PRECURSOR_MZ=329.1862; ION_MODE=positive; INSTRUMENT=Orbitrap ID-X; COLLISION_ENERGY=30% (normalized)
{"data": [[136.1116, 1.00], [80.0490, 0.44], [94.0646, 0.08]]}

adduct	[M+H]+
candidate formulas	C19H24N2O3 (+0.7 ppm), C12H30ClN4O2P (-1.7 ppm), C14H27F3N2OS (-2.1 ppm), C14H25ClN6O (+3.3 ppm), C17H29O4P (-4.3 ppm); 20 CHNOPSFCl formulas within 5 ppm
formula	C19H24N2O3
fragments	136.1116 C9H14N+, 94.0646 C6H8N+, 80.0490 C5H6N+
smiles	c1(NC(=O)C(CC(C)C)n2cccc2)ccc2c(c1)OCCCO2
name	N-(3,4-dihydro-2H-1,5-benzodioxepin-7-yl)-4-methyl-2-(1H-pyrrol-1-yl)pentanamide
